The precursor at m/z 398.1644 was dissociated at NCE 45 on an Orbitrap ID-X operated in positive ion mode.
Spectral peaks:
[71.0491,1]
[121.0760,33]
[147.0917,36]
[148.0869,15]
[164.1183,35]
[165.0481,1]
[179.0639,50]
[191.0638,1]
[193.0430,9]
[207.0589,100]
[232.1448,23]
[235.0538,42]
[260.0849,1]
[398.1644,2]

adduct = [M+H]+
formula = C20H23N5O2S
smiles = O=C1CSc2ncccc2N1CCCC(=O)N1CCN(c2ccccn2)CC1
name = 1-{4-OXO-4-[4-(PYRIDIN-2-YL)PIPERAZIN-1-YL]BUTYL}-1H,2H,3H-PYRIDO[2,3-B][1,4]THIAZIN-2-ONE
